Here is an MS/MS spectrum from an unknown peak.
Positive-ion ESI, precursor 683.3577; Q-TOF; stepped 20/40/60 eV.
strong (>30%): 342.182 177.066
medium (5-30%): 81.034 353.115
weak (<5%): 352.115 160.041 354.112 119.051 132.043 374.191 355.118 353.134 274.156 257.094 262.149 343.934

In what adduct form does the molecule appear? [2M+H]+
Exact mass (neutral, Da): 341.1739
What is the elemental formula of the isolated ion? C38H47N6O6+
For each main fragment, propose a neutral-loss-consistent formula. 342.182 C19H24N3O3+, 177.066 C9H9N2O2+, 160.041 C9H6NO2+, 81.034 C5H5O+
Annotation, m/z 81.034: C5H5O+
What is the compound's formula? C19H23N3O3
RDBE: 10
Moieties: amide; urea; benzene ring; furan
Compound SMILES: NC(=O)NCc1ccc(C(=O)N(Cc2ccco2)C2CCCC2)cc1
Putative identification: 4-[(carbamoylamino)methyl]-N-cyclopentyl-N-[(furan-2-yl)methyl]benzamide
